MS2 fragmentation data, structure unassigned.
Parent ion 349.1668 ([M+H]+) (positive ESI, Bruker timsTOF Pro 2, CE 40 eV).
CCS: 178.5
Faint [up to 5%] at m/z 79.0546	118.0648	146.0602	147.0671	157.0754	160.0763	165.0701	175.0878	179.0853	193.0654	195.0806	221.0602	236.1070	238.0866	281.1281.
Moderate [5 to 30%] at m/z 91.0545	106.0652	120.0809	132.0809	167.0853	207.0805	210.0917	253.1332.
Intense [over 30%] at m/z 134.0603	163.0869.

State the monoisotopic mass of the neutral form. 348.1586. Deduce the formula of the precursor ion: C20H21N4O2+. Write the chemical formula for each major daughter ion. 253.1332 C16H17N2O+; 163.0869 C9H11N2O+; 134.0603 C8H8NO+; 132.0809 C9H10N+; 120.0809 C8H10N+; 106.0652 C7H8N+; 91.0545 C7H7+. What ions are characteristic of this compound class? 91.0545 = benzyl/tropylium. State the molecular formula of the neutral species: C20H20N4O2. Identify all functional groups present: amide; benzene ring; pyrazole. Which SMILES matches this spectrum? CN(Cc1cccc(C(N)=O)c1)C(=O)C(c1ccccc1)n1cccn1. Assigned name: 3-{[N-methyl-2-phenyl-2-(1H-pyrazol-1-yl)acetamido]methyl}benzamide.
